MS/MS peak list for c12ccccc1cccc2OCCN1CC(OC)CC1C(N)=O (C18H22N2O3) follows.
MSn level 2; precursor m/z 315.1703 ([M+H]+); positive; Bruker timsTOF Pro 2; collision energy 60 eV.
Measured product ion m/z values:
68.0509 22
71.0507 13
78.0347 12
80.0503 18
82.0654 17
84.0457 12
93.0578 15
94.0659 77
96.0816 100
98.0611 10
99.0688 6
115.0548 18
121.0775 5
127.0547 25
128.0628 54
142.0879 4
143.0866 9
152.0628 22
153.0698 18
171.0811 10
Collision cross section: 173.1
